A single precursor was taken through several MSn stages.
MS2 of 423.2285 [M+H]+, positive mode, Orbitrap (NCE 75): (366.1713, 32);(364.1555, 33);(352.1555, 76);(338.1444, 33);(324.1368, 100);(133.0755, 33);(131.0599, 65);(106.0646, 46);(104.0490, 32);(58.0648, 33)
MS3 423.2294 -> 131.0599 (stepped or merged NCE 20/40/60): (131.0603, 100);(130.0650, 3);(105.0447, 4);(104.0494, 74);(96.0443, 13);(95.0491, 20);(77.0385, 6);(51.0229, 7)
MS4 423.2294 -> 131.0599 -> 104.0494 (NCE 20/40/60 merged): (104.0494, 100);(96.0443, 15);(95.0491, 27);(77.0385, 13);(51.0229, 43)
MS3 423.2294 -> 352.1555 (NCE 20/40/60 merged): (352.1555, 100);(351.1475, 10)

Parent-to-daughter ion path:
C26H27N6+ -(C4H9N)-> C22H18N5+
- Formula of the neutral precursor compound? C26H26N6
- Any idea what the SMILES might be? Cc1ccc(-c2nc3ccc(-c4nc5ccc(N6CCN(C)CC6)cc5[nH]4)cc3[nH]2)cc1
